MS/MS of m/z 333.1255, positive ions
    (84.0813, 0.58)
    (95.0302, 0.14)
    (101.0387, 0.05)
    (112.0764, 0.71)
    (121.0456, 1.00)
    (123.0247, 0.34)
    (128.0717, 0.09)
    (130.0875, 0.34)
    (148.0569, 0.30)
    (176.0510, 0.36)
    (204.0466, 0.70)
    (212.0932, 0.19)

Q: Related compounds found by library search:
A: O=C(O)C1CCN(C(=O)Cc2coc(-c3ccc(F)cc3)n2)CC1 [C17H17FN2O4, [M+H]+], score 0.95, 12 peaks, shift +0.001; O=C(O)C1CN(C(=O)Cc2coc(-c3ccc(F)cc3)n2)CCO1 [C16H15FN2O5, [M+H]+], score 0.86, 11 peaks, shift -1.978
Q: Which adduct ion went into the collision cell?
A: [M+H]+
Q: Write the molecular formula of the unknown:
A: C17H17FN2O4
Q: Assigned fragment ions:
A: 204.0466 C11H7FNO2+, 176.0510 C10H7FNO+, 130.0875 C6H12NO2+, 112.0764 C6H10NO+, 84.0813 C5H10N+
Q: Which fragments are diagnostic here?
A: 84.0813 = tetrahydropyridinium (piperidine type)
Q: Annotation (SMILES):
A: C1CC(C(=O)O)CN(C(=O)Cc2coc(-c3ccc(F)cc3)n2)C1
Q: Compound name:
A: (3S)-1-{2-[2-(4-fluorophenyl)-1,3-oxazol-4-yl]acetyl}piperidine-3-carboxylic acid
Q: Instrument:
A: Bruker timsTOF Pro 2
Q: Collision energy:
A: 40 eV
Q: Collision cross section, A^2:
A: 175.9
